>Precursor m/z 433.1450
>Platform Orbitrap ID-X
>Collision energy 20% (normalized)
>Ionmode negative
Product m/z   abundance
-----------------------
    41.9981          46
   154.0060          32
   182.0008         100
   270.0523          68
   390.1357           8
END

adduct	[M-H]-
candidate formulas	C21H24ClFN4O3 (+0.4 ppm), C15H25ClFN8O2P (+2.8 ppm), C14H26F3N4O6P (-4.4 ppm), C21H33Cl2O3P (-5.0 ppm); 111 CHNOPSFCl formulas within 5 ppm
formula	C21H24ClFN4O3
fragments	41.9981 CNO-
diagnostic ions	41.9981 = cyanate
class	Benzenoids > Benzene and substituted derivatives > N-phenylureas
smiles	c1(OCC(=O)N2CCN(Cc3ccc(F)cc3)CC2C)ccc(Cl)cc1NC(N)=O
